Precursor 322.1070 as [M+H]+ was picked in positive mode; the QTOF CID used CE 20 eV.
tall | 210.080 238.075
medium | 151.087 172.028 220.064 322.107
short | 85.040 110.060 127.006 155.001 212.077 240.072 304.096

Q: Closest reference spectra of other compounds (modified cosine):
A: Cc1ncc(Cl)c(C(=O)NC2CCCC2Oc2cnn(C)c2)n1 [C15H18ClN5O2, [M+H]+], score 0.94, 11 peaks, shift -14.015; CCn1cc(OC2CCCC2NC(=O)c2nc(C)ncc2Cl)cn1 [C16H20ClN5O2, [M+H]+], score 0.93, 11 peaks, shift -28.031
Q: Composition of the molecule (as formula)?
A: C14H16ClN5O2
Q: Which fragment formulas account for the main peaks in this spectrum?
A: 238.075 C11H13ClN3O+; 210.080 C10H13ClN3+; 172.028 C6H7ClN3O+
Q: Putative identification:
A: 5-chloro-2-methyl-N-[(1S,2R)-2-(1H-pyrazol-4-yloxy)cyclopentyl]pyrimidine-4-carboxamide
Q: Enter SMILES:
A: c1(Cl)cnc(C)nc1C(=O)NC1CCCC1Oc1cn[nH]c1
